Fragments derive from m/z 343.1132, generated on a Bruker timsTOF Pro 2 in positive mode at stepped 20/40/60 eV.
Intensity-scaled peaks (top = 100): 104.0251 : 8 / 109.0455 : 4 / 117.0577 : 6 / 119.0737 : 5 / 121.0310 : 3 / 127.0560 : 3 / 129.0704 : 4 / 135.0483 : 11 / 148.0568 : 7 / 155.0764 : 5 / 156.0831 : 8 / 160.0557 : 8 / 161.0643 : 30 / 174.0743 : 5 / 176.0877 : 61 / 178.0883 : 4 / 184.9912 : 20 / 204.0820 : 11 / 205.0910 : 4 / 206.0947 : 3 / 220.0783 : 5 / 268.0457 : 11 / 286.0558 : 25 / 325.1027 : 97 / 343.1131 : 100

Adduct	[M+H]+
Formula	C15H19FN2O4S
Smiles	C1C(F)=CCCN1C(=O)c1ccc(S(=O)(=O)N(C)CCO)cc1
Name	4-(5-fluoro-1,2,3,6-tetrahydropyridine-1-carbonyl)-N-(2-hydroxyethyl)-N-methylbenzene-1-sulfonamide
